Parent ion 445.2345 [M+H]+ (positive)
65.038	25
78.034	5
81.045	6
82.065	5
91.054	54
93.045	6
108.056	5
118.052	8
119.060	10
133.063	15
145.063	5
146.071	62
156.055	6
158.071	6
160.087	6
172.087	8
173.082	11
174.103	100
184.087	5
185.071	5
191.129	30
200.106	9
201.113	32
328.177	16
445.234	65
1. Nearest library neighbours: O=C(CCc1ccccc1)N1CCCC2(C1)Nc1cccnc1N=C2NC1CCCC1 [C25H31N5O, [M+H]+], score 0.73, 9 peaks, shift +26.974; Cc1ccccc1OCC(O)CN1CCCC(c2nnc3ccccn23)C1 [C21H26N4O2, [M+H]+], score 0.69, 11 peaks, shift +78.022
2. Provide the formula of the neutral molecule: C25H28N6O2
3. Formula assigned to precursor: C25H29N6O2+
4. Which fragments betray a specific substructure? 91.054 = benzyl/tropylium
5. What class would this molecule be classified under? Organoheterocyclic compounds / Piperidines
6. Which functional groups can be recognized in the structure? amide, benzene ring, pyridine, piperidine
7. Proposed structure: Cc1noc(C)c1CC(=O)N1CCCC2(C1)Nc1cccnc1N=C2NCc1ccccc1
8. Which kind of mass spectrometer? Orbitrap ID-X, MSn scans merged into one pseudo-MS2
9. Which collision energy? stepped or merged NCE 20/40/45/60
